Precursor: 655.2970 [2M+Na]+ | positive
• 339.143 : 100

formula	C16H20N4O3
instrument	Bruker timsTOF Pro 2
collision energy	20 eV
ccs	258.8
